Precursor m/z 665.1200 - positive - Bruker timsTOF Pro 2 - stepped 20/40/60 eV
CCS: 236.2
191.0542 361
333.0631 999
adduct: [2M+H]+
formula: C12H11F3N4O2S
smiles: O=S(=O)(c1ccccc1)N1CCn2c(nnc2C(F)(F)F)C1
